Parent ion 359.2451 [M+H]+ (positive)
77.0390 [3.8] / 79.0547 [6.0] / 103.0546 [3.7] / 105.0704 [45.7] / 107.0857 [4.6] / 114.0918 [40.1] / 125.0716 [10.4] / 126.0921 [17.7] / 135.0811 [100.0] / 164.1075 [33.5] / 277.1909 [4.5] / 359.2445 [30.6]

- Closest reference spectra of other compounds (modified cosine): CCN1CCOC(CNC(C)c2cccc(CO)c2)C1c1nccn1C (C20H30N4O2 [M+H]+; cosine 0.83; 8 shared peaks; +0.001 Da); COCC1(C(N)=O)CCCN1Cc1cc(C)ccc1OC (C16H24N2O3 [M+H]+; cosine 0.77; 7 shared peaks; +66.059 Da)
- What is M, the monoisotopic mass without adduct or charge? 358.2369
- Assigned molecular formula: C20H30N4O2
- Diagnostic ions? 77.0390 = phenyl
- Number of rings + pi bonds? 8
- Functional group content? methoxy; secondary amine; tertiary amine; benzene ring; morpholine; imidazole
- Resolved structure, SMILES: CCN1CCOC(CNCc2cc(C)ccc2OC)C1c1nccn1C
- What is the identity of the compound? {[(2S,3S)-4-ethyl-3-(1-methyl-1H-imidazol-2-yl)morpholin-2-yl]methyl}[(2-methoxy-5-methylphenyl)methyl]amine
- MS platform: Bruker timsTOF Pro 2
- Which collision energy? stepped 20/40/60 eV
- CCS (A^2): 187.3
